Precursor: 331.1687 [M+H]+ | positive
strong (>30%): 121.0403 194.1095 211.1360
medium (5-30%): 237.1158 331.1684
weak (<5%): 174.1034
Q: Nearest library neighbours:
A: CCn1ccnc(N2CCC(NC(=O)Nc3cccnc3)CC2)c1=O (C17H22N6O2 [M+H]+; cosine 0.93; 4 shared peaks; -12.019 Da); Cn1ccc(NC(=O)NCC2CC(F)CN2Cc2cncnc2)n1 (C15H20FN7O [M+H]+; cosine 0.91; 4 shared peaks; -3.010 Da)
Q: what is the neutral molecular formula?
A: C16H19FN6O
Q: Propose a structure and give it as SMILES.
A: O=C(NCC1CC(F)CN1Cc1ncccn1)Nc1cccnc1
Q: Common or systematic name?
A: 3-{[(2S,4S)-4-fluoro-1-[(pyrimidin-2-yl)methyl]pyrrolidin-2-yl]methyl}-1-(pyridin-3-yl)urea
Q: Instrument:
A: Bruker timsTOF Pro 2
Q: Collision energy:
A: 20 eV
Q: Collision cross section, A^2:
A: 176.8
